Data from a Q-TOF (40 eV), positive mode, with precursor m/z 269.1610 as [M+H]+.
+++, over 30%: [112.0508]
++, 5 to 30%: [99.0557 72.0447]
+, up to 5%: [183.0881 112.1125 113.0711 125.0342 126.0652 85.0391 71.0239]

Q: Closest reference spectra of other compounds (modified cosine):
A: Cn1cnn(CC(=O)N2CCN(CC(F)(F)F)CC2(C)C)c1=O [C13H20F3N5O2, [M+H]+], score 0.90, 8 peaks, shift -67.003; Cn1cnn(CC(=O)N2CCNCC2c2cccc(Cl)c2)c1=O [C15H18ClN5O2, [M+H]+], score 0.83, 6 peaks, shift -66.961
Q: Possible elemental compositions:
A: C12H20N4O3 (+0.7 ppm), C10H22F2N4S (+1.5 ppm), C11H25ClN2O3 (-6.1 ppm), C12H23ClF2N2 (+7.2 ppm), C10H19F3N4O (+9.8 ppm); 11 CHNOPSFCl formulas within 10 ppm
Q: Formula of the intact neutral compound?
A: C12H20N4O3
Q: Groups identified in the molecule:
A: amide, morpholine
Q: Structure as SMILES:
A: CCC1(C)COCCN1C(=O)Cn1ncn(C)c1=O
